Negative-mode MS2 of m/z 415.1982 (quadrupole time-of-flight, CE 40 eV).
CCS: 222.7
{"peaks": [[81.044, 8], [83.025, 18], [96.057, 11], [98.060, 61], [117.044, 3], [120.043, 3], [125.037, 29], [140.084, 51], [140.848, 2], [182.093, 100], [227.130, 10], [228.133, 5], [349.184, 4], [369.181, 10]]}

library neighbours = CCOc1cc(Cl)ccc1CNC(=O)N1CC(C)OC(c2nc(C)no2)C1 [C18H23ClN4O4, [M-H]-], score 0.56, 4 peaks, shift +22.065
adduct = [M+HCOO]-
candidate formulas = C16H31FO8 (-0.8 ppm), C20H26N4O3 (-1.3 ppm), C15H32ClFN4OS (+8.3 ppm); 57 CHNOPSFCl formulas within 10 ppm
formula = C20H26N4O3
fragments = 182.093 C8H12N3O2-, 140.084 C6H10N3O-, 125.037 C5H5N2O2-, 98.060 C5H8NO-, 96.057 C4H6N3-, 83.025 C3H3N2O-, 81.044 C4H5N2-
smiles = Cc1nnc(C2CN(C(=O)NC3CC(c4ccccc4C)C3)CC(C)O2)o1
